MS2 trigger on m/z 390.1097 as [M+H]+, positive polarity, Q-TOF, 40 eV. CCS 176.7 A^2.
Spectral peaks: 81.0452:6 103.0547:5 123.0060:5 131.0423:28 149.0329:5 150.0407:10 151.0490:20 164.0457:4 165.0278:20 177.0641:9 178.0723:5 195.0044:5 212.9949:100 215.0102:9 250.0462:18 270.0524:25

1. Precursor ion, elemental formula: C16H19F3N3O3S+
2. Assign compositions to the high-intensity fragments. 212.9949 C5H4F3N2O2S+, 149.0329 C5H4F3N2+, 81.0452 C4H5N2+
3. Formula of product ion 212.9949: C5H4F3N2O2S+
4. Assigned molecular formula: C16H18F3N3O3S
5. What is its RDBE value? 8
6. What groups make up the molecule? sulfonamide, benzene ring, morpholine, pyrazole, trifluoromethyl
7. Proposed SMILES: CC1CN(S(=O)(=O)c2cc(C(F)(F)F)nn2C)C(c2ccccc2)CO1
